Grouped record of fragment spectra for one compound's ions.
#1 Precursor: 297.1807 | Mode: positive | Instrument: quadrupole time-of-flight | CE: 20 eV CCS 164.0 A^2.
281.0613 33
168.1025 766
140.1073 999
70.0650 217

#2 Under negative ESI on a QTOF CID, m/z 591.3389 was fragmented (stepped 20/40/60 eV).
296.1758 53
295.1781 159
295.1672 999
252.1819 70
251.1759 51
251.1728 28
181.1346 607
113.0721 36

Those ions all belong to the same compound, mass 296.1734 from 297.1807 as [M+H]+; 296.1731 from 591.3389 as [2M-H]-.
Formula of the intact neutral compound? C15H24N2O4. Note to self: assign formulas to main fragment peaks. from the [2M-H]- precursor, 295.1672 C15H23N2O4-; 251.1759 C14H23N2O2-; 181.1346 C10H17N2O-; 113.0721 C5H9N2O-. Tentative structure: CCCC(=O)N1CCCC1C(=O)N1CCCC(C(=O)O)C1.
